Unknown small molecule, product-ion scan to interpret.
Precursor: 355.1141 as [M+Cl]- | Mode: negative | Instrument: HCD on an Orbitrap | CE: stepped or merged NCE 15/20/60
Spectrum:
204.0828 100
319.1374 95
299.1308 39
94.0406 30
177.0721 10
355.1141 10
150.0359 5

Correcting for [M+Cl]-, the parent compound comes out at 355.1141 - 34.9694 = 320.1447 Da.
There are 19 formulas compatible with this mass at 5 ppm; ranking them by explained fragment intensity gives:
C16H18F2N4O -0.5 ppm, 86%
C19H17FN4 +3.0 ppm, 86%
C9H15F3N10 +4.3 ppm, 86%
Coverage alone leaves C16H18F2N4O and C19H17FN4 tied. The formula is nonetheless C16H18F2N4O (-0.5 ppm, RDBE 9).
Peak-by-peak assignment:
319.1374 C16H17F2N4O-, loss of hydrogen chloride (ClH)
299.1308 C16H16FN4O-, loss of ClFH2
204.0828 C12H11FNO-, loss of C4H7ClFN3
177.0721 C11H10FO-, loss of C5H8ClFN4
150.0359 C8H5FNO-, loss of C8H13ClFN3
94.0406 C4H4N3-, loss of C12H14ClF2NO
Identified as CC(NC(=O)C1(c2ccc(F)cc2F)CCCC1)c1ncn[nH]1 (molecular formula C16H18F2N4O).
